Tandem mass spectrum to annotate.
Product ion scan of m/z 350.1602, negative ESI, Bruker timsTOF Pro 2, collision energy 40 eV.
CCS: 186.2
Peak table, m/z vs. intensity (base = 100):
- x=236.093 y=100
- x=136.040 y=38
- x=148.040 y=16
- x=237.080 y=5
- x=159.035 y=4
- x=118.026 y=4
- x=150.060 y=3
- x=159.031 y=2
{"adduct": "[M+HCOO]-", "formula": "C17H23NO4", "smiles": "CC(C)=CCOc1cccc(C(=O)NCC2(O)CCOC2)c1"}
